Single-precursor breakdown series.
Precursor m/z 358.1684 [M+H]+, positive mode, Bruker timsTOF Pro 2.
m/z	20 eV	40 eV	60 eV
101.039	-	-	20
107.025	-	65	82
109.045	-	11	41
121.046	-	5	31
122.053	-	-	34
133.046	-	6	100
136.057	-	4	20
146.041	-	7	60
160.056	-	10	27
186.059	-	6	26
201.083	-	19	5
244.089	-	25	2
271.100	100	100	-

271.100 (C14H12FN4O+) dominates at low energy and 133.046 (C9H6F+) at high energy.
Anyone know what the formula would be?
C18H20FN5O2
SMILES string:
Cc1noc2ncnc(NCC(c3cccc(F)c3)N3CCOCC3)c12
Give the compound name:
N-[2-(3-fluorophenyl)-2-(morpholin-4-yl)ethyl]-3-methyl-[1,2]oxazolo[5,4-d]pyrimidin-4-amine
